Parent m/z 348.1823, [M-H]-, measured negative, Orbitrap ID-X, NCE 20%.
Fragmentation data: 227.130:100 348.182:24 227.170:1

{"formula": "C20H23N5O", "smiles": "Cc1cc(C(=O)N2CCC(c3nc(-c4ccccc4)n[nH]3)CC2)c(C)[nH]1"}
